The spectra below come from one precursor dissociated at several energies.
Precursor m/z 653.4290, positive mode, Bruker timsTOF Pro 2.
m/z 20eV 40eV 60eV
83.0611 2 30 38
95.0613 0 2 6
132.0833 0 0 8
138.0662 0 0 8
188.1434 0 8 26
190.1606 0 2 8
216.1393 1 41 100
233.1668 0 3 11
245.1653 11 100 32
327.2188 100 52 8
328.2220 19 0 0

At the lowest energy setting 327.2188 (C19H27N4O+) is the base peak; at the highest, 216.1393 (C14H18NO+) is.
- Adduct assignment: [2M+H]+
- Candidate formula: C19H26N4O
- Structure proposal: Cc1n[nH]cc1CNC(=O)N1CCC(C)(C)C(c2ccccc2)C1
